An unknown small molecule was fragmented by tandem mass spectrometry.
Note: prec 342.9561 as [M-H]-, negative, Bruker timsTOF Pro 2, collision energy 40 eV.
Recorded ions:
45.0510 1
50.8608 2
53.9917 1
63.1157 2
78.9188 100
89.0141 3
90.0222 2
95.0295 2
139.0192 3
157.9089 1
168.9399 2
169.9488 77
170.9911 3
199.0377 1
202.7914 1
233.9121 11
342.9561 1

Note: [M-H]- assumed; M = 342.9561 + 1.0073 = 343.9634 Da.
Allowing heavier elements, C12H10BrFN2O2S fits at +1.0 ppm (RDBE 8).
Annotated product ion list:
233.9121 C5H3BrN2O2S-, loss of C7H6F
169.9488 C5H3BrN2-, loss of C7H6FO2S
78.9188 Br-, loss of C12H9FN2O2S; bromide
The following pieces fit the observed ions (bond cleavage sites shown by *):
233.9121 *S(=O)(=O)Nc1ccc(Br)cn1
169.9488 *Nc1ccc(Br)cn1
Candidate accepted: O=S(=O)(Cc1cccc(F)c1)Nc1ccc(Br)cn1, C12H10BrFN2O2S.
